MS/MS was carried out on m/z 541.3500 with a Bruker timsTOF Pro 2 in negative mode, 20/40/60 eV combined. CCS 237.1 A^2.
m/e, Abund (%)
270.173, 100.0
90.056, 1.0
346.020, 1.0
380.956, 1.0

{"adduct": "[2M-H]-", "formula": "C14H25NO4", "fragments": "270.173 C14H24NO4-", "smiles": "CC1CCC(OCC(=O)NC(C)C(C)C(=O)O)CC1", "name": "2-methyl-3-{2-[(4-methylcyclohexyl)oxy]acetamido}butanoic acid"}
